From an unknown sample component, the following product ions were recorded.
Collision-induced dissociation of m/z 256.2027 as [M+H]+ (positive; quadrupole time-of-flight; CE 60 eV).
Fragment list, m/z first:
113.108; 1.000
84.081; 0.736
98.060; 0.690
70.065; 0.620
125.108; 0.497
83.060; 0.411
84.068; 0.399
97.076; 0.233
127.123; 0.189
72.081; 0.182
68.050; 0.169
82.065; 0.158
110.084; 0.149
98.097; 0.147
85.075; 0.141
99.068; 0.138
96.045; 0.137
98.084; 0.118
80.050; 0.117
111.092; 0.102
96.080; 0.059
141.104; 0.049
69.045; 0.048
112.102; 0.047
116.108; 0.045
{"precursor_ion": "C13H26N3O2+", "formula": "C13H25N3O2", "rdbe": "3", "smiles": "C1CC(N2CCN(C(CC)CO)CC2)C(=O)N1C"}
